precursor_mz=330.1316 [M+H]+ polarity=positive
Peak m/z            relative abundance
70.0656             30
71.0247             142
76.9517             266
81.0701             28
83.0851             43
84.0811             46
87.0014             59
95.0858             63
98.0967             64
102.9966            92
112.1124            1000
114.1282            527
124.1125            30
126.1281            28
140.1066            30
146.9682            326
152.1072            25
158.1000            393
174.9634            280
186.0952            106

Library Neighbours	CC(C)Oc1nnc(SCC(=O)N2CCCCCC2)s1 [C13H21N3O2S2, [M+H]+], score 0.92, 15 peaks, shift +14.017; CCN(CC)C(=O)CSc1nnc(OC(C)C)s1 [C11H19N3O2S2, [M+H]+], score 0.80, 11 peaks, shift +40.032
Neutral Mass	329.1232
Formula	C14H23N3O2S2
Precursor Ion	C14H24N3O2S2+
Smiles	C1CCCCCCN1C(=O)CSc1nnc(OC(C)C)s1
Name	1-(azocan-1-yl)-2-{[5-(propan-2-yloxy)-1,3,4-thiadiazol-2-yl]sulfanyl}ethan-1-one
Instrument	Bruker timsTOF Pro 2
Collision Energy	60 eV
